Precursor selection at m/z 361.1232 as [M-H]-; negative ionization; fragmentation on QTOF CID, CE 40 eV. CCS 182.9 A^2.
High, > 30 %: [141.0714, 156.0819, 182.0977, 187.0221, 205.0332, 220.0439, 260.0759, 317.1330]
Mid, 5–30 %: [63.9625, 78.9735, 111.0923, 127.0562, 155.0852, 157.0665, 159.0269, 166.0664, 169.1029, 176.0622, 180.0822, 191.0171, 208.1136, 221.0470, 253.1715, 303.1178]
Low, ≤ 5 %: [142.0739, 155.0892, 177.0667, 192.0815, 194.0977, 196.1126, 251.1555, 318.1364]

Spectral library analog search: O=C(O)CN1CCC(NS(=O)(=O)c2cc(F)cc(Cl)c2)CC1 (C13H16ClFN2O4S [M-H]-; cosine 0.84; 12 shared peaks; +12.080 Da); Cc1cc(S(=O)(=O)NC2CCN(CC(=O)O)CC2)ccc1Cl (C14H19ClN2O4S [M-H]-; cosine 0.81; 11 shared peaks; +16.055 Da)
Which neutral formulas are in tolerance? C18H22N2O4S (+1.2 ppm), C8H24Cl2N10S (+6.0 ppm), C15H26N2O4S2 (-8.1 ppm); 102 CHNOPSFCl formulas within 10 ppm
Formula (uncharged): C18H22N2O4S
Which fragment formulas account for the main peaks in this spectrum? 317.1330 C17H21N2O2S-; 303.1178 C16H19N2O2S-; 260.0759 C14H14NO2S-; 220.0439 C11H10NO2S-; 205.0332 C11H9O2S-; 187.0221 C11H7OS-; 176.0622 C6H12N2O2S-; 141.0714 C11H9-
List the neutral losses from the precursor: CO2 (carbon dioxide) to 317.1330
Which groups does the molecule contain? carboxylic acid; tertiary amine; sulfonamide; benzene ring; piperidine
Identify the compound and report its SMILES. Cc1ccc2ccccc2c1S(=O)(=O)NC1CCN(CC(=O)O)CC1
